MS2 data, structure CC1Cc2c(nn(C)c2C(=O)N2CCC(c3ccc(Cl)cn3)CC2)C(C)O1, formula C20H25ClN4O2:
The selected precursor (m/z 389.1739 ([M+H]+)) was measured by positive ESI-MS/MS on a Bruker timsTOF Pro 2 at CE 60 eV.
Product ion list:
s, >30%: 149.0717,121.0765,94.0655,80.0496
m, 5-30%: 180.0582,165.0347,164.0269,151.0187,106.0526,105.0451,93.0575,93.0448
CCS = 202.1
